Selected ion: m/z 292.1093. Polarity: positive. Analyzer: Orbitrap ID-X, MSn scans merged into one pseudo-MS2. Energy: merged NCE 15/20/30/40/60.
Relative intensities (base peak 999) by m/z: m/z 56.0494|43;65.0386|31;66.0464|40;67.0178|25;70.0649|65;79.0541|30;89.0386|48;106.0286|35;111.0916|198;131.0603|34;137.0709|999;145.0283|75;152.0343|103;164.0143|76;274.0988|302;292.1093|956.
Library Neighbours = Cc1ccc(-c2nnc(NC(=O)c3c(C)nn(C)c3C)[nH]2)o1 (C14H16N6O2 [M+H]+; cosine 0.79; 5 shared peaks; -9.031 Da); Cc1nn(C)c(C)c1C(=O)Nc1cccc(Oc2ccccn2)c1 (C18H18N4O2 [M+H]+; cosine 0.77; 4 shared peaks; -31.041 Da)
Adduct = [M+H]+
Neutral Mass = 291.1019
Candidate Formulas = C14H14FN3O3 (+0.4 ppm), C15H18NO3P (-1.4 ppm), C11H18ClF4NO (+2.5 ppm); 18 CHNOPSFCl formulas within 5 ppm
Formula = C14H14FN3O3
Smiles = Cc1nn(C)c(C)c1C(=O)Nc1ccc(F)c(C(=O)O)c1
